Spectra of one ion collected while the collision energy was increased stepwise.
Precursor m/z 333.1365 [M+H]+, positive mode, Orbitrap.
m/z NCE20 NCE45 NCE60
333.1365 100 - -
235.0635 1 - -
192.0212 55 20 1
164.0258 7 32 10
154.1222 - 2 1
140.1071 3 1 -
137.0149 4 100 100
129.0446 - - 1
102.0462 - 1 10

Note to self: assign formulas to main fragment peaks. 192.0212 C10H7ClNO+; 164.0258 C9H7ClN+
Q: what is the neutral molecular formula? C18H21ClN2O2
SMILES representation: Clc1ccc(-c2nc(CN3CCOC4CCCCC43)co2)cc1
